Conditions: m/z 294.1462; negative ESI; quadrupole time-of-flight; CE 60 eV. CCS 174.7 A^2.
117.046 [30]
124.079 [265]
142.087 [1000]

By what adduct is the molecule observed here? [M-H]-
Calc. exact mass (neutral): 295.1532
Formula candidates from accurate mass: C14H27ClFNS (-0.7 ppm), C14H21N3O4 (+0.9 ppm), C12H23F2N3OS (+1.6 ppm), C15H22FN3S (+5.5 ppm), C12H20F3N3O2 (+9.2 ppm); 19 CHNOPSFCl formulas within 10 ppm
Write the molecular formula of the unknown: C14H21N3O4
Report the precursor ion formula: C14H20N3O4-
Determine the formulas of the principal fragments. 142.087 C7H12NO2-, 124.079 C7H10NO-
Single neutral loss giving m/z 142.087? C7H8N2O2
Notes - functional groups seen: carboxylic acid; urea
Predicted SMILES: CC(C)c1cc(NC(=O)NC2CCC(C(=O)O)CC2)no1
Compound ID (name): 4-({[5-(propan-2-yl)-1,2-oxazol-3-yl]carbamoyl}amino)cyclohexane-1-carboxylic acid
